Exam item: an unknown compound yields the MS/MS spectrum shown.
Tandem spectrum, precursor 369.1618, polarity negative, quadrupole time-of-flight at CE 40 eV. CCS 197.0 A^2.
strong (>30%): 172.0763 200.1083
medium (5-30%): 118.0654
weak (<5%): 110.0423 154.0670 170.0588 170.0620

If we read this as [M-H]-, the neutral should be 369.1618 + 1.0073 = 370.1691 Da.
Taking C21H23FN2O3 from the 73 candidates at 10 ppm (-0.5 ppm error, RDBE 11).
My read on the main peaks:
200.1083 C13H14NO-, loss of C8H8FNO2
172.0763 C11H10NO-, loss of C10H12FNO2
118.0654 C8H8N-, loss of C13H14FNO3
This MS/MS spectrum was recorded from COC(=O)C1CCN(C(C(=O)Nc2ccc(F)cc2)c2ccccc2)CC1, which has the formula C21H23FN2O3.
